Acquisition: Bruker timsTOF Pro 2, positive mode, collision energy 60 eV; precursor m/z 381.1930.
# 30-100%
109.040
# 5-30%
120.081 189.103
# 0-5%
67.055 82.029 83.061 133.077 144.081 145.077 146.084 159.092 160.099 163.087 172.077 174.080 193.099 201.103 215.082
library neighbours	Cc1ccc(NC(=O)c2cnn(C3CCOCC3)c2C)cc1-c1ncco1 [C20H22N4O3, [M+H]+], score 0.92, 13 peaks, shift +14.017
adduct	[M+H]+
neutral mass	380.1848
formula	C21H24N4O3
fragments	189.103 C11H13N2O+, 120.081 C8H10N+, 109.040 C5H5N2O+
smiles	c1(-c2nc(C)co2)ccc(C)c(NC(=O)c2cnn(C3CCOCC3)c2C)c1
